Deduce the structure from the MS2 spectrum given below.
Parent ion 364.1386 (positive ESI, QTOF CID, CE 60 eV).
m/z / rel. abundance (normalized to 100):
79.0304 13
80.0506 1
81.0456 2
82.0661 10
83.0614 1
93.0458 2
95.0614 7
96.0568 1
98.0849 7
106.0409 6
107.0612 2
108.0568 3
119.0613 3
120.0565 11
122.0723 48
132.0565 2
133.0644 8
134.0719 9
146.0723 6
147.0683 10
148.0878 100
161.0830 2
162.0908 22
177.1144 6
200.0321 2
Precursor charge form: [M+H]+
Identify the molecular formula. C17H16F3N5O
Groups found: tertiary amine, aniline nitrogen, benzene ring, piperazine, trifluoromethyl
Report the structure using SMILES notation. FC(F)(F)c1ccc2oc(CN3CCN(c4cnccn4)CC3)nc2c1
